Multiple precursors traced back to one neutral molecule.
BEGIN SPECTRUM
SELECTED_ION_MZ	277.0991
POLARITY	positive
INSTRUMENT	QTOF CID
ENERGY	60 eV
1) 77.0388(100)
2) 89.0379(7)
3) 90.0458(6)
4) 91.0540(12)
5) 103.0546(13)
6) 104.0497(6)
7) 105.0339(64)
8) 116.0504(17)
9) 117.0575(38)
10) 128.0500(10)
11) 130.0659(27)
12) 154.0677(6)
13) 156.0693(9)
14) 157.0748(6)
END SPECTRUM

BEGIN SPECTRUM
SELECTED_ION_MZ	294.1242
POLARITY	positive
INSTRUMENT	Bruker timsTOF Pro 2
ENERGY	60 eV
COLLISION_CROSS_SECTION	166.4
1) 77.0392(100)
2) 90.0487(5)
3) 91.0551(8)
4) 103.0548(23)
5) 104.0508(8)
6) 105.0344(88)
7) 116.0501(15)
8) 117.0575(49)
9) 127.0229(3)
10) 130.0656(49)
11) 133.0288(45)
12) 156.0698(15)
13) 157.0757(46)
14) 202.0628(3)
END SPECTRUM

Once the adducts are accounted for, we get 293.1184 from 277.0991 as [M+H-NH3]+, 293.1169 from 294.1242 as [M+H]+.
{"formula": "C17H15N3O2", "fragments": "from the [M+H-NH3]+ precursor, 156.0693 C10H8N2+, 128.0500 C9H6N+, 105.0339 C7H5O+, 91.0540 C7H7+, 77.0388 C6H5+", "smiles": "NC(=O)c1ccccc1OCc1ccn(-c2ccccc2)n1"}
